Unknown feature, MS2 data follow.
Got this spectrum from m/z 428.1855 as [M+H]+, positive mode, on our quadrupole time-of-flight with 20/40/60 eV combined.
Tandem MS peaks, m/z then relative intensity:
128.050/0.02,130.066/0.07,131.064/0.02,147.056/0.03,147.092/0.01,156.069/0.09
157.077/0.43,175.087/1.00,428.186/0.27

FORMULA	C22H26ClN5O2
GROUPS	amide, tertiary amine, aniline nitrogen, benzene ring, pyridine, piperazine, pyrrolidine
SMILES	O=C(CN1CCN(C(=O)c2cccnc2N2CCCC2)CC1)Nc1ccccc1Cl
